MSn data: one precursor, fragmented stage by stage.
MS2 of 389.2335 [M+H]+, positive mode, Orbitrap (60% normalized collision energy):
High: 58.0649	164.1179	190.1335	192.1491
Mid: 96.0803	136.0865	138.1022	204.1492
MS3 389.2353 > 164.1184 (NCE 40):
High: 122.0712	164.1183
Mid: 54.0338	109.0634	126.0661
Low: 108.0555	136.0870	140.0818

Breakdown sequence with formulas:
C21H30FN4O2+ -(C12H16FNO2)-> C9H14N3+
Formula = C21H29FN4O2
Smiles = OC(COc1ccccc1F)CN1CCCC(c2nnc3n2CCCCC3)C1
